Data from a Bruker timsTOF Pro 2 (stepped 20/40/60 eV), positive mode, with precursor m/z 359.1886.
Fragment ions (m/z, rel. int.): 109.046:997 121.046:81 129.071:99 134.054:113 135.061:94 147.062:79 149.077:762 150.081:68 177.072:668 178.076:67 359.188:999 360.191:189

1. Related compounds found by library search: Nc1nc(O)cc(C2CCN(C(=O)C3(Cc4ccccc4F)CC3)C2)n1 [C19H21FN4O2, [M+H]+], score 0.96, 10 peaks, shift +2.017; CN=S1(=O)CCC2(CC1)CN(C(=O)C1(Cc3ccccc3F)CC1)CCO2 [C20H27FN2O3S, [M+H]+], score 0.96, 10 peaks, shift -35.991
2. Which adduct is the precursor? [M+H]+
3. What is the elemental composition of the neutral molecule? C19H23FN4O2
4. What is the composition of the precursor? C19H24FN4O2+
5. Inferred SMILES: COC1CN(C(=O)C2(Cc3ccc(F)cc3)CC2)CC1c1cn(C)nn1
